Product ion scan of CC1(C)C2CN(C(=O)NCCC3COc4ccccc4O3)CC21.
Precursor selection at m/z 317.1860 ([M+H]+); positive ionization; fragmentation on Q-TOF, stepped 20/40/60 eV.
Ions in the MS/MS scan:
317.1866 999
138.0919 446
135.0448 53
121.0291 47
109.0653 44
96.0452 43
95.0861 169
93.0702 33
CCS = 177.9
